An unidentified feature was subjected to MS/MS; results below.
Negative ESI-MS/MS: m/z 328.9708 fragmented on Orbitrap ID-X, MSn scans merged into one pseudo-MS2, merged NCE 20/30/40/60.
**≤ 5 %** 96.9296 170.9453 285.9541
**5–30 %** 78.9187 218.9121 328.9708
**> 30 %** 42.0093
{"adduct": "[M-H]-", "formula": "C10H11BrN4O2S", "smiles": "CC(c1nnnn1C)S(=O)(=O)c1ccc(Br)cc1"}
